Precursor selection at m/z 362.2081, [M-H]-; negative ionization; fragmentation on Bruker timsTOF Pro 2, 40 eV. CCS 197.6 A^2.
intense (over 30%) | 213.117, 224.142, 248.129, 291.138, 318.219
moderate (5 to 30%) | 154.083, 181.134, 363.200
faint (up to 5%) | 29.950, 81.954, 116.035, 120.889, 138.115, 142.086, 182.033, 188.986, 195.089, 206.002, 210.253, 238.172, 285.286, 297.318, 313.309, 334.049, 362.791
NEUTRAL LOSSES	CO2 (carbon dioxide) to 318.219
FORMULA	C19H29N3O4
SMILES	C1C(C(=O)NC2CC3CC(C(=O)O)CC32)CCCN1C(=O)N1CCCC1
